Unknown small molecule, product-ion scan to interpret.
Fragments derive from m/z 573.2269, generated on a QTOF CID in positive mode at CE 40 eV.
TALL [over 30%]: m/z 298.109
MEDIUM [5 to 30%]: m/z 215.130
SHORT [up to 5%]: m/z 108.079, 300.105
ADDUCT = [2M+Na]+
FORMULA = C12H21NO4S
SMILES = O=C(CS(=O)(=O)C1CCOCC1)N1CCCCC1
